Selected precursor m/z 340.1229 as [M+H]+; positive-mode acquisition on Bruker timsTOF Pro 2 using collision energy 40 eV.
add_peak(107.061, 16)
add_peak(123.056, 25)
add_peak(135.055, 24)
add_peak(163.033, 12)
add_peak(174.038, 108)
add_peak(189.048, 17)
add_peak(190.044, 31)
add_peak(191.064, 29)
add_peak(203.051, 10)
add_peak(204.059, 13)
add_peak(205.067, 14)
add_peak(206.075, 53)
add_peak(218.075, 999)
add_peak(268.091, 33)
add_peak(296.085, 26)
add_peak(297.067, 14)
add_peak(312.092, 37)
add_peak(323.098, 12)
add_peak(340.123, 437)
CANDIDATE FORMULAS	C17H17N5OS (+0.7 ppm), C11H22ClF4N3S (-0.8 ppm), C14H24ClFNO3P (-3.0 ppm), C11H22ClN5O3S (+7.2 ppm), C19H15F2N3O (-7.9 ppm); 64 CHNOPSFCl formulas within 10 ppm
FORMULA	C17H17N5OS
FRAGMENTS	218.075 C11H12N3S+, 206.075 C10H12N3S+, 174.038 C10H8NS+
GROUPS	thiophene, pyrimidine
SMILES	O=c1[nH]cnc2c1CCN(c1ncnc3sc4c(c13)CCCC4)C2
